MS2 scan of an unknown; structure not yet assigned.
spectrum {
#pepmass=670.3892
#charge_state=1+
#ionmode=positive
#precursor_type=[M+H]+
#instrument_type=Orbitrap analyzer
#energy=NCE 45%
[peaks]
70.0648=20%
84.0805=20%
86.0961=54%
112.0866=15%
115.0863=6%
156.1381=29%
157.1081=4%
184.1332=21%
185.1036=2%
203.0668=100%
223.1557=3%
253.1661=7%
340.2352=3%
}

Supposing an [M+H]+ ion, M works out to 670.3892 - 1.0073 = 669.3819 Da.
formula_candidates=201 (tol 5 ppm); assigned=C35H49F2N7O4; error=+0.8 ppm; rdbe=14
Candidate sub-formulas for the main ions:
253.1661 C12H21N4O2+, loss of C23H29F2N3O2
203.0668 C13H9F2+, loss of C22H41N7O4
184.1332 C10H18NO2+, loss of C25H32F2N6O2
157.1081 C6H13N4O+, loss of C29H37F2N3O3
156.1381 C9H18NO+, loss of C26H32F2N6O3
112.0866 C5H10N3+, loss of C30H40F2N4O4
86.0961 C5H12N+, loss of C30H38F2N6O4
84.0805 C5H10N+, loss of C30H40F2N6O4
70.0648 C4H8N+, loss of C31H42F2N6O4
Bond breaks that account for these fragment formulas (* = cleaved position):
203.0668 *C(c1ccc(F)cc1)c1ccc(F)cc1
184.1332 *C(=O)C(CC)(CC)NC(=O)C(C)C
156.1381 *C(CC)(CC)NC(=O)C(C)C
112.0866 *C(*)CCCN=C(N)N
The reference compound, CCC(CC)(NC(=O)C(C)C)C(=O)NC(CCCN=C(N)N)C(=O)NC1(C(=O)NC(c2ccc(F)cc2)c2ccc(F)cc2)CCCC1, has the formula C35H49F2N7O4.
